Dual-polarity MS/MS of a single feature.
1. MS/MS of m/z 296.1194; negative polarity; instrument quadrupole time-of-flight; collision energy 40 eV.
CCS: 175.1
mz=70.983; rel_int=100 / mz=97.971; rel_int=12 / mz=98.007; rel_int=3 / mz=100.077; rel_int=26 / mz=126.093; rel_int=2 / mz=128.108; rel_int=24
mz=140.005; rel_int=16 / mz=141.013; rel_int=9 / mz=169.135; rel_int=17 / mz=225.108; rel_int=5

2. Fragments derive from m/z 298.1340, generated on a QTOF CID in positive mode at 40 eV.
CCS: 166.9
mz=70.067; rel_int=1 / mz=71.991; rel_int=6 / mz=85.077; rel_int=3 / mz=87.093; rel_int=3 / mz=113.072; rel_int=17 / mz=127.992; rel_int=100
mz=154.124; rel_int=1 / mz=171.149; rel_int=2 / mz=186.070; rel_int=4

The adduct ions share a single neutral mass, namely 297.1267 from 296.1194 as [M-H]-, 297.1267 from 298.1340 as [M+H]+.
Question: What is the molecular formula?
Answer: C12H19N5O2S
Question: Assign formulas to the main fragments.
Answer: from the [M+H]+ precursor, 127.992 C3H2N3OS+, 113.072 C5H9N2O+, 87.093 C4H11N2+, 85.077 C4H9N2+
Question: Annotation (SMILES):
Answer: CC(C)(C)C(=O)N1CCN(C(=O)Nc2cnns2)CC1
Question: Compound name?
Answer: 4-(2,2-dimethylpropanoyl)-N-(1,2,3-thiadiazol-5-yl)piperazine-1-carboxamide
